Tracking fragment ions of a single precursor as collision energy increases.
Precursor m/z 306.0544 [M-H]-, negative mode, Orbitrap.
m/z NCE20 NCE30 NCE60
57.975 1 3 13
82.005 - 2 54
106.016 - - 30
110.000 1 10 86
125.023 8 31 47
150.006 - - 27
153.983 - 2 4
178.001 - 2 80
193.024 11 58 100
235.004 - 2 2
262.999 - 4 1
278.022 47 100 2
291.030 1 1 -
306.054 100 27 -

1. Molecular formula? C13H13N3O4S
2. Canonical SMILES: c1c(C(=O)Nc2nnc(C3CCC3)s2)occ(OC)c1=O
